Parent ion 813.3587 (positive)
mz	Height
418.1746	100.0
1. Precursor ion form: [2M+Na]+
2. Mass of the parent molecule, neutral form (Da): 395.1845
3. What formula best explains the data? C22H25N3O4
4. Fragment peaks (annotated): 418.1746 C22H25N3NaO4+
5. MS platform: Bruker timsTOF Pro 2
6. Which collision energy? 40 eV
7. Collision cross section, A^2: 274.7
